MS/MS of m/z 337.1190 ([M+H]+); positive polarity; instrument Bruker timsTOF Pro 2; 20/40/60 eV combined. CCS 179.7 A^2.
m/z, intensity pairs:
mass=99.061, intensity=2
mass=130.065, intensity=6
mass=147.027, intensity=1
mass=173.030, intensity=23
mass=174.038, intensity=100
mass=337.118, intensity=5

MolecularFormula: C17H18F2N2OS
Can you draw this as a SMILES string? O=C(NC(c1ccccc1)c1nccs1)C1CCC(F)(F)CC1
